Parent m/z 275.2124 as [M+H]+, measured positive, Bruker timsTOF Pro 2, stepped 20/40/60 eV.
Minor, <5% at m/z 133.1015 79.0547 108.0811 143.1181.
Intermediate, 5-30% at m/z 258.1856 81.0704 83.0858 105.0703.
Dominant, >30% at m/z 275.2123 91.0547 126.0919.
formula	C17H26N2O
smiles	CC(C)(CNC1CCCC(C(N)=O)C1)c1ccccc1
